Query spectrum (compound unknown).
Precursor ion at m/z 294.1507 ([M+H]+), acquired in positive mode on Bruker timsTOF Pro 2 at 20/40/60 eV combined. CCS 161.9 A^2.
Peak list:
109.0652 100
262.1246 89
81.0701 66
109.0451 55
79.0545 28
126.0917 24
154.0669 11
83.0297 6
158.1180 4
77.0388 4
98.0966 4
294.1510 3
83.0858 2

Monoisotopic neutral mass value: 293.1427. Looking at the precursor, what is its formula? C16H21FNO3+. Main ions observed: 262.1246 C15H17FNO2+, 158.1180 C8H16NO2+, 154.0669 C8H9FNO+, 126.0917 C7H12NO+, 109.0652 C7H9O+, 109.0451 C7H6F+, 81.0701 C6H9+, 79.0545 C6H7+. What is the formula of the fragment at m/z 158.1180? C8H16NO2+. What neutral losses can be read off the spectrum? CH4O (methanol) to 262.1246. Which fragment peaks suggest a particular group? 109.0451 = fluorobenzyl; 77.0388 = phenyl. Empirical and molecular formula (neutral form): C16H20FNO3. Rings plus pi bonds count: 7. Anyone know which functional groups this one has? ester; amide; methoxy; benzene ring; aryl fluoride. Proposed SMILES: COC(=O)C1CCCCC1NC(=O)Cc1ccccc1F.
